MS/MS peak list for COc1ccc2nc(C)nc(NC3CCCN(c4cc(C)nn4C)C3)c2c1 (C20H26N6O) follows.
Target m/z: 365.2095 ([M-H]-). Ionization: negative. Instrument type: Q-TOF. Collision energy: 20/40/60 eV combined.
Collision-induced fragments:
365.210 100 C20H25N6O-
198.068 34 C11H8N3O-
173.059 23
350.186 18 C19H22N6O-
197.059 13
212.083 11 C12H10N3O-
349.178 9 C19H21N6O-
226.099 9 C13H12N3O-
214.098 8 C12H12N3O-
211.074 5
186.067 4 C10H8N3O-
184.052 3 C10H6N3O-
132.033 3
172.063 3
200.082 2 C11H10N3O-
210.068 2 C12H8N3O-
Collision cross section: 197.0
